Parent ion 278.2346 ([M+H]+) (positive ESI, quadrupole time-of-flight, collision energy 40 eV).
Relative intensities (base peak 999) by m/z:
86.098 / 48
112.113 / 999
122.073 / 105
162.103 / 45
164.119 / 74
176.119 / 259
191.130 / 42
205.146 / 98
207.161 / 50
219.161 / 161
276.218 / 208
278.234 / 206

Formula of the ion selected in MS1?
C15H28N5+
Can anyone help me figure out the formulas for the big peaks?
219.161 C12H19N4+; 176.119 C10H14N3+; 112.113 C7H14N+
Peak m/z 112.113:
C7H14N+
What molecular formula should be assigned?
C15H27N5
Connectivity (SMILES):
CCCN1CCCC(c2cc(N3CCNCC3)[nH]n2)C1
